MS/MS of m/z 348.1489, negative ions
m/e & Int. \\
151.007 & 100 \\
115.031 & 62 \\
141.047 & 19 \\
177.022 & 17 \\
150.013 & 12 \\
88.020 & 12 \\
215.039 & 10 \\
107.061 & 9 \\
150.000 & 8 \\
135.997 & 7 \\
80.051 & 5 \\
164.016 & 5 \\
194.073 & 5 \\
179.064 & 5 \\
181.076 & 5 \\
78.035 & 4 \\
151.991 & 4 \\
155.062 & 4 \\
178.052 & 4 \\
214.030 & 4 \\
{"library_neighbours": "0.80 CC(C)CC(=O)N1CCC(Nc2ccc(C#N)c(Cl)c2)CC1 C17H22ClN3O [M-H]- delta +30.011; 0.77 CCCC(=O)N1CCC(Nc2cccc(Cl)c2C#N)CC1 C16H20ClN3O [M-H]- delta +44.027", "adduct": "[M-H]-", "formula": "C18H24ClN3O2", "fragments": "177.022 C9H6ClN2-, 151.007 C7H4ClN2-, 150.013 C8H5ClN-, 115.031 C7H3N2-, 88.020 C6H2N-", "smiles": "CCOC1CC(CNc2ccc(C#N)c(Cl)c2)(N2CCOCC2)C1", "instrument": "Bruker timsTOF Pro 2", "collision_energy": "60 eV", "ccs": "193.5"}
